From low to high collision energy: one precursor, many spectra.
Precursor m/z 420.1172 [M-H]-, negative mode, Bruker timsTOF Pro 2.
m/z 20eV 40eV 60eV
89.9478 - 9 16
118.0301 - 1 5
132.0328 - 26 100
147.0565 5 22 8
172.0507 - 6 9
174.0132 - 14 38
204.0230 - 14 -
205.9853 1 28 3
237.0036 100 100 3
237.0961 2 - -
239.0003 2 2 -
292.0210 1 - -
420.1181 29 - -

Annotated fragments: 205.9853 C8H4N3S2-; 174.0132 C8H4N3S-; 147.0565 C8H7N2O-
Elemental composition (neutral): C18H23N5O3S2
What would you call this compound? 1-(4-acetylpiperazin-1-yl)-2-({5-[(2-methoxyphenyl)amino]-1,3,4-thiadiazol-2-yl}sulfanyl)propan-1-one
SMILES: COc1ccccc1Nc1nnc(SC(C)C(=O)N2CCN(C(C)=O)CC2)s1
